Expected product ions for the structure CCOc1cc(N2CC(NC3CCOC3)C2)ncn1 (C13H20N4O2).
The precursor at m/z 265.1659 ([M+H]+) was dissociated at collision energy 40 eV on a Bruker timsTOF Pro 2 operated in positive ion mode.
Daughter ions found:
LOW ABUNDANCE: 107.0609 [C6H7N2+], 123.0562 [C6H7N2O+], 132.0563 [C7H6N3+], 152.0825 [C7H10N3O+]
LESS ABUNDANT: 79.0301 [C4H3N2+], 138.0668 [C6H8N3O+], 150.0668 [C7H8N3O+]
ABUNDANT: 124.0511 [C5H6N3O+]
Collision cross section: 167.1
